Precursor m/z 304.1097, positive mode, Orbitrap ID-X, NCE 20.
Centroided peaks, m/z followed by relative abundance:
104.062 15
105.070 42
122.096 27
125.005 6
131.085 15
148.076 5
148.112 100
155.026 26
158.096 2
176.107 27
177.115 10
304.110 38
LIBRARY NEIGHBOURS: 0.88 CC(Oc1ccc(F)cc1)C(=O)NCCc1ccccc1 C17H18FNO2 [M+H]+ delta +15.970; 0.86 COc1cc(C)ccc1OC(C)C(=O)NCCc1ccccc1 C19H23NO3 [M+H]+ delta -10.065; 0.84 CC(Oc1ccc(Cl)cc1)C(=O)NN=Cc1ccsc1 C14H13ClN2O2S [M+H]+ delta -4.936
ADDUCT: [M+H]+
FORMULA: C17H18ClNO2
FRAGMENTS: 177.115 C11H15NO+, 176.107 C11H14NO+, 155.026 C8H8ClO+, 148.112 C10H14N+, 148.076 C9H10NO+, 122.096 C8H12N+, 105.070 C8H9+, 104.062 C8H8+
SMILES: CC(Oc1ccccc1Cl)C(=O)NCCc1ccccc1
